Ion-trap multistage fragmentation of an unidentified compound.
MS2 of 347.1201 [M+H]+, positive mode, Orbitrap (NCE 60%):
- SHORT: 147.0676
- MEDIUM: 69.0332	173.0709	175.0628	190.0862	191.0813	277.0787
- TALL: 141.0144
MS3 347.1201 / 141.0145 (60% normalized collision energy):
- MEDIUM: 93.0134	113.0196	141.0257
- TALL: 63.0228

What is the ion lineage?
C18H17F2N2O3+, minus C11H14N2O2 gives C7H3F2O+
FORMULA	C18H16F2N2O3
NAME	2,6-difluoro-N-[4-methoxy-3-(2-oxopyrrolidin-1-yl)phenyl]benzamide
SMILES	COc1ccc(NC(=O)c2c(F)cccc2F)cc1N1CCCC1=O
